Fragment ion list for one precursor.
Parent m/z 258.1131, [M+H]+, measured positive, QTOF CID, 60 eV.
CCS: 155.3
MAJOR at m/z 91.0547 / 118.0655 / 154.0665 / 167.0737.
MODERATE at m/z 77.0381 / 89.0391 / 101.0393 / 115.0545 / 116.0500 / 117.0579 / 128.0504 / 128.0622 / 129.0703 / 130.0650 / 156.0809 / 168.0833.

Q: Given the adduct [M+H]+, what is the neutral mass? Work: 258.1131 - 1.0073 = 257.1058 Da.
Elemental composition C15H15NO3 (+2.5 ppm, RDBE 9), picked from 19 formulas within 10 ppm.
The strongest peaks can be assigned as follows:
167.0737 C12H9N+, loss of C3H7O3
154.0665 C11H8N+, loss of C4H8O3
118.0655 C8H8N+, loss of C7H8O3
115.0545 C9H7+, loss of C6H9NO3
91.0547 C7H7+, loss of C8H9NO3; benzyl/tropylium
Match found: C15H15NO3 / O=C(O)C1CN(C(=O)C2CC23CC3)c2ccccc21
